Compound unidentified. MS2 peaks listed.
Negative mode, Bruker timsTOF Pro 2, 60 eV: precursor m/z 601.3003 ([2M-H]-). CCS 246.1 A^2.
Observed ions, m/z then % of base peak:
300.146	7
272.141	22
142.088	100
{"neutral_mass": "301.1539", "precursor_ion": "C30H37N10O4-", "fragments": "300.146 C15H18N5O2-, 142.088 C7H12NO2-", "formula": "C15H19N5O2", "rdbe": "9", "smiles": "O=C(CC1CCCOC1)NCc1ccc(-c2nnn[nH]2)cc1"}
